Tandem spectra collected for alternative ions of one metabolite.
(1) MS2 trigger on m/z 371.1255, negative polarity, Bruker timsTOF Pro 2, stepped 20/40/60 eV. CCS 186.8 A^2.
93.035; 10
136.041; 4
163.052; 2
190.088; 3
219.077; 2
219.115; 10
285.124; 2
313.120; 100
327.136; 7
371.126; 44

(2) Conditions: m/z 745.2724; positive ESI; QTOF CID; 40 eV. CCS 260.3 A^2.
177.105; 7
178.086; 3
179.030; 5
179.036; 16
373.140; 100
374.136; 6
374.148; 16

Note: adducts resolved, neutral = 372.1328 from 371.1255 as [M-H]-, 372.1326 from 745.2724 as [2M+H]+.
Q: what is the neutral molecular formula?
C19H20N2O6
Which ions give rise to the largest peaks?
from the [M-H]- precursor, 327.136 C18H19N2O4-, 313.120 C17H17N2O4-, 219.115 C12H15N2O2-, 136.041 C7H6NO2-, 93.035 C6H5O-
Structure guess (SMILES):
O=C(O)COc1cccc(C(=O)NC2CCN(C(=O)c3ccoc3)CC2)c1
